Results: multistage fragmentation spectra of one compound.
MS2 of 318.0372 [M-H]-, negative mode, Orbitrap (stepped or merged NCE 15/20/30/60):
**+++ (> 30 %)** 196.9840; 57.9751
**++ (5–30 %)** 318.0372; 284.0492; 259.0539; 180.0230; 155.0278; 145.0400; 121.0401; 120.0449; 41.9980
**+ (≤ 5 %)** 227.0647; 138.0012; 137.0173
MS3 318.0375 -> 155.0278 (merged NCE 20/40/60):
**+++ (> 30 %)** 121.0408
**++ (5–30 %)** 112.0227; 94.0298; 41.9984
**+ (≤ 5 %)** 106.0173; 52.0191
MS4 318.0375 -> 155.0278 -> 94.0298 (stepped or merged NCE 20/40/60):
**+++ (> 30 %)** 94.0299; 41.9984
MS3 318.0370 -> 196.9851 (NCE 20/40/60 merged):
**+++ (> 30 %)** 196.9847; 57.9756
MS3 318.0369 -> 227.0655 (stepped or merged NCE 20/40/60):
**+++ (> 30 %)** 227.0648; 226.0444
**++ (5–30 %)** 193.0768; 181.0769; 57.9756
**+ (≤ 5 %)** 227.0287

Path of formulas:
C14H12N3O2S2- -(C8H5NOS)-> C6H7N2OS- -(CH3NS)-> C5H4NO-
C14H12N3O2S2- -(C7H7NO)-> C7H5N2OS2-
Elemental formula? C14H13N3O2S2
Give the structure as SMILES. Cc1cc(C(N)=O)c(NC(=S)NC(=O)c2ccccc2)s1
